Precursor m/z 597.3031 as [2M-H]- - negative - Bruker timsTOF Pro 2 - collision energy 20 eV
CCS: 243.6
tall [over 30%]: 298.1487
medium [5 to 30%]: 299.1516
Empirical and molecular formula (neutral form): C15H25NO3S. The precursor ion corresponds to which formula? C30H49N2O6S2-.
